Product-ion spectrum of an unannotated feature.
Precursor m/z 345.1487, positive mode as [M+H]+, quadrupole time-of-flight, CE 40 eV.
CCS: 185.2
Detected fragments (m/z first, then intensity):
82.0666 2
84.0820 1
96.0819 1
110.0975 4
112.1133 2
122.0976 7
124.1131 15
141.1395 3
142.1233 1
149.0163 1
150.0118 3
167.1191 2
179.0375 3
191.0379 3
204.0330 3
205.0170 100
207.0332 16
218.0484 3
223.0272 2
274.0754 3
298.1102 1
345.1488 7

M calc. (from [M+H]+): 345.1487 - 1.0073 = 344.1414 Da
Elemental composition C18H21ClN4O (+3.0 ppm, RDBE 10), picked from 70 formulas within 10 ppm.
Top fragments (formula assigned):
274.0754 C14H13ClN3O+, loss of C4H9N
207.0332 C10H8ClN2O+, loss of C8H14N2
205.0170 C10H6ClN2O+, loss of C8H16N2
204.0330 C10H7ClN3+, loss of C8H15NO
124.1131 C8H14N+, loss of C10H8ClN3O
122.0976 C8H12N+, loss of C10H10ClN3O
110.0975 C7H12N+, loss of C11H10ClN3O
Candidate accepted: C1CC1N1CCC(CNC(=O)c2cc(-c3ccccc3Cl)[nH]n2)C1, C18H21ClN4O.
The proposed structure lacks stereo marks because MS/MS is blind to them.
